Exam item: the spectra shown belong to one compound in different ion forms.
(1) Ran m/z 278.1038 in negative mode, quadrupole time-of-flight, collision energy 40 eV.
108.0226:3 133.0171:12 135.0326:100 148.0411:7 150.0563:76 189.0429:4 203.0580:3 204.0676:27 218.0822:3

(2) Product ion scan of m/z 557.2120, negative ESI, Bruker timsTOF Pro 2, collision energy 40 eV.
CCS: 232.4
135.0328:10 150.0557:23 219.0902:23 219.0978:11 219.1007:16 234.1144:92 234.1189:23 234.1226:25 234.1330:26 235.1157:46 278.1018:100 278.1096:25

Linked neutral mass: 279.1111 from 278.1038 as [M-H]-; 279.1096 from 557.2120 as [2M-H]-
Which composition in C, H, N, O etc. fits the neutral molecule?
C14H17NO5
Formula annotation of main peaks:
from the [2M-H]- precursor, 278.1018 C14H16NO5-; 234.1144 C13H16NO3-; 219.1007 C13H15O3-; 150.0557 C8H8NO2-
Write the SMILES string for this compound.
COc1ccc(CNC(=O)C2(C(=O)O)CC2)cc1OC
